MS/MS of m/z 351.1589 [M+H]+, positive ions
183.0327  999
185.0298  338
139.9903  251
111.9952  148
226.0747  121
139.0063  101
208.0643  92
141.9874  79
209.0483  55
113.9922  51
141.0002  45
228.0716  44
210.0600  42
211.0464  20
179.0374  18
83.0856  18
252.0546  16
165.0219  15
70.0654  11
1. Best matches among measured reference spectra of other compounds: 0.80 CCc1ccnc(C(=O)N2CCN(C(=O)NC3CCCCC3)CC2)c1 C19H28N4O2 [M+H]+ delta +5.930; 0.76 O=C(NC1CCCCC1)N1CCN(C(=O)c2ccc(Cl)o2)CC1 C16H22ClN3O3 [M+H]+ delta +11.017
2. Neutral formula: C17H23ClN4O2
3. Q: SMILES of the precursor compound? O=C(NC1CCCCC1)N1CCN(C(=O)c2cc(Cl)ccn2)CC1
4. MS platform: Bruker timsTOF Pro 2
5. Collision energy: 40 eV
6. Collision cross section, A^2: 182.5
